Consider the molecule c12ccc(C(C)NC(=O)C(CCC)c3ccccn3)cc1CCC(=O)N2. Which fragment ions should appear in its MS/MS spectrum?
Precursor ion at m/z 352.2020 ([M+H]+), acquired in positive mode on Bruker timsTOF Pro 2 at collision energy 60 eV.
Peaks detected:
ABUNDANT (above 30% of base peak): m/z 118.0656 [C8H8N+] / 132.0815 [C9H10N+] / 146.0971 [C10H12N+] / 174.0920 [C11H12NO+]
LESS ABUNDANT (5-30%): m/z 117.0578 [C8H7N+] / 131.0738 [C9H9N+] / 134.0972 [C9H12N+] / 146.0609 [C9H8NO+]
